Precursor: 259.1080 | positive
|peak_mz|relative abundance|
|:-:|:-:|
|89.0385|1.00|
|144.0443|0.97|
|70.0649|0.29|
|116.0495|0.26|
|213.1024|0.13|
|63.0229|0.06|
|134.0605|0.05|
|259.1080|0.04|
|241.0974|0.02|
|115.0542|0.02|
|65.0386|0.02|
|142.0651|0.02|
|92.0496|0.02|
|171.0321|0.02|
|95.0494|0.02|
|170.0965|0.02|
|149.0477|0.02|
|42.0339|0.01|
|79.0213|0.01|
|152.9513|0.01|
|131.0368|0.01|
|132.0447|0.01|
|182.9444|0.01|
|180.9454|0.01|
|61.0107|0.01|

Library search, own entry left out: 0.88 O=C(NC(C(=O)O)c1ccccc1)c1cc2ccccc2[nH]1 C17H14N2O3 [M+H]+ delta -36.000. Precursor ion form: [M+H]+. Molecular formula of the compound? C14H14N2O3. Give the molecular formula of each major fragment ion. 213.1024 C13H13N2O+, 144.0443 C9H6NO+, 116.0495 C8H6N+, 70.0649 C4H8N+, 63.0229 C5H3+. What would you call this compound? 1-(1H-indole-2-amido)cyclobutane-1-carboxylic acid. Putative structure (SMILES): O=C(NC1(C(=O)O)CCC1)c1cc2ccccc2[nH]1. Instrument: Orbitrap ID-X, MSn scans merged into one pseudo-MS2. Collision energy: merged NCE 15/20/40/60.
